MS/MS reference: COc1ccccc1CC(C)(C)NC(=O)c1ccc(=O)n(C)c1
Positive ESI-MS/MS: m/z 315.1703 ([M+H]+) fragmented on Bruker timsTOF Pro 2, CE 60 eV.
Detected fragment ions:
65.0390 ... 0.02 "C5H5+", 67.0417 ... 0.05 "C4H5N+", 70.0289 ... 0.03, 78.0339 ... 0.19 "C5H4N+", 80.0495 ... 0.16 "C5H6N+",
82.0653 ... 0.06 "C5H8N+", 84.0442 ... 0.05 "C4H6NO+", 91.0544 ... 0.03 "C7H7+", 92.0496 ... 0.14 "C6H6N+", 94.0287 ... 0.04 "C5H4NO+",
95.0365 ... 0.04 "C5H5NO+", 108.0447 ... 1.00 "C6H6NO+", 110.0603 ... 0.49 "C6H8NO+", 122.0240 ... 0.12 "C6H4NO2+", 135.0561 ... 0.05 "C7H7N2O+",
136.0392 ... 0.06 "C7H6NO2+", 153.0665 ... 0.67 "C7H9N2O2+"
